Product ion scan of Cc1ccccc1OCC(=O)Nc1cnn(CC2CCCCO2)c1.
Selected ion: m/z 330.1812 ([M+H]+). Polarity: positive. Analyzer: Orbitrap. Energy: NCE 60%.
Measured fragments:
+++ 30-100% at m/z 43.0176 / 79.0538 / 81.0695 / 96.0552 / 181.1210.
++ 5-30% at m/z 53.0383 / 55.0539 / 57.0332 / 69.0443 / 84.0558 / 85.0644 / 91.0538 / 93.0695 / 97.0634 / 99.0800 / 110.0709 / 111.0550 / 121.0644 / 125.0580 / 138.0659.
